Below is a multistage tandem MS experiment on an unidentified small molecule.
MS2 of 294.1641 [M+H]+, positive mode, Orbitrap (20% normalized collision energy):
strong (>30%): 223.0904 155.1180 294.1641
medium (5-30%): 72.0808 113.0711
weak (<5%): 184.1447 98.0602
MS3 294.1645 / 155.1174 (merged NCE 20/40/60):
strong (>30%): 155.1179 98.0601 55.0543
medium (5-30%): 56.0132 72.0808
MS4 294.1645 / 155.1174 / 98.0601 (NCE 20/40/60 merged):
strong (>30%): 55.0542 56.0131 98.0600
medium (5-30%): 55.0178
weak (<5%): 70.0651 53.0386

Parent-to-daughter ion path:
C15H24N3OS+, minus C7H9NS gives C8H15N2O+, minus C3H7N gives C5H8NO+
Which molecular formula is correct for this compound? C15H23N3OS
Top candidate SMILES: CC(CNC(=O)N1CCCC1)N1CCc2sccc2C1
